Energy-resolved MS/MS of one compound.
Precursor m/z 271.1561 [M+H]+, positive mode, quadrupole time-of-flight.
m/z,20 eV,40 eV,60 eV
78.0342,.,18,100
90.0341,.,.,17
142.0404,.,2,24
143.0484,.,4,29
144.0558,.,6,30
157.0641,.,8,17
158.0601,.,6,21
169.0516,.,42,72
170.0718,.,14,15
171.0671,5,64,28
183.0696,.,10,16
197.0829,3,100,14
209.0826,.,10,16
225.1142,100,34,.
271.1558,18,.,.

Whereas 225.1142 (C13H13N4+) is the most intense fragment under gentle conditions, 78.0342 (C5H4N+) prevails under harsh ones.
Q: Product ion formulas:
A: 225.1142 C13H13N4+, 209.0826 C12H9N4+, 197.0829 C11H9N4+, 171.0671 C9H7N4+, 170.0718 C10H8N3+, 169.0516 C9H5N4+, 144.0558 C8H6N3+, 142.0404 C8H4N3+
Q: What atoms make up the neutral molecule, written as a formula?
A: C15H18N4O
Q: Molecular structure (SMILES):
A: CCOC1CCCN(c2nc3ccccn3c2C#N)C1
